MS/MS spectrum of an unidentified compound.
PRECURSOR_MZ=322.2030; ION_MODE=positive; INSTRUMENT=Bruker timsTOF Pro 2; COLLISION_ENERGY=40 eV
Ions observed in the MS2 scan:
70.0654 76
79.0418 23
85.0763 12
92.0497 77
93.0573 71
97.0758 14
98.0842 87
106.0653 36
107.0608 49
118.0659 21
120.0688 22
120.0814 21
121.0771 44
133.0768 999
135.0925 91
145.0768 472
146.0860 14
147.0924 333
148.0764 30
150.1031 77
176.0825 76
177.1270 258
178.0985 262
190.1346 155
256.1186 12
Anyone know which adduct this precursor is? [M+H]+
Formula: C19H23N5
Structure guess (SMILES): Cc1ccn2c(CN3CCN(Cc4ccncc4)CC3)cnc2c1
